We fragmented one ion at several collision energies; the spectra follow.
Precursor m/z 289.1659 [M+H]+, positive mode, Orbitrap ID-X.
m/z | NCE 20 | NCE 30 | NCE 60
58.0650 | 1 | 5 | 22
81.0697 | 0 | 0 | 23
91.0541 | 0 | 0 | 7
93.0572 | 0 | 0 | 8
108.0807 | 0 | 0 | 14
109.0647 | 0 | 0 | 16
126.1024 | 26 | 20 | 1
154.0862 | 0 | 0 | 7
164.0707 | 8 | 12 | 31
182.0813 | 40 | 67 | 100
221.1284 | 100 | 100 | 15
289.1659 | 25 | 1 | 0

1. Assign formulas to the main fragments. 221.1284 C12H17N2O2+, 164.0707 C9H10NO2+, 126.1024 C6H12N3+, 108.0807 C7H10N+, 58.0650 C3H8N+
2. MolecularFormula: C15H20N4O2
3. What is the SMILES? CCc1[nH]c(=O)c(C(=O)N(C)CCn2cccn2)cc1C
